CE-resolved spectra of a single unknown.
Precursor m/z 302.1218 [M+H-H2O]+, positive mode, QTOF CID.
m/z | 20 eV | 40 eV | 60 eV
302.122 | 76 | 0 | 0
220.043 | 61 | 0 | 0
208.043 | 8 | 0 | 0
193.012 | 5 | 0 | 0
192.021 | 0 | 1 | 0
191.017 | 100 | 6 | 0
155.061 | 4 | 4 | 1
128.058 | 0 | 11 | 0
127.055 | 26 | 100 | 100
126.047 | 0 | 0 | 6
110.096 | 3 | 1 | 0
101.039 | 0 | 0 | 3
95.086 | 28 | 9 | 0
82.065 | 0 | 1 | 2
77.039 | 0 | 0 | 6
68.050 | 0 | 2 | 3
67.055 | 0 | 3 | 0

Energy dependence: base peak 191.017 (C10H7O2S+) at low CE -> 127.055 (C10H7+) at high CE.
What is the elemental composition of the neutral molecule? C17H21NO3S
Structure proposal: c12ccccc1cc(S(=O)(=O)NCC1CCCC(O)C1)cc2
